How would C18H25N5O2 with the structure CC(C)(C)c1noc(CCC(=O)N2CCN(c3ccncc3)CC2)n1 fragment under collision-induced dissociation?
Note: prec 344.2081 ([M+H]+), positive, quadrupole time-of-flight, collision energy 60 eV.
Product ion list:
70.065 11
80.050 11
82.065 20
93.058 41
94.065 27
95.061 17
107.061 43
121.077 100
124.076 49
133.076 12
148.087 11
162.103 18
164.119 63
190.098 13
218.130 25
246.125 15
